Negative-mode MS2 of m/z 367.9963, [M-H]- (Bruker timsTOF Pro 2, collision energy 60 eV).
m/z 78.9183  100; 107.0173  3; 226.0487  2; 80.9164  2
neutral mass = 369.0034
formula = C15H16BrNO3S
precursor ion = C15H15BrNO3S-
fragments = 78.9183 Br-
smiles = CCOc1ccc(CNC(=O)c2csc(Br)c2)cc1OC
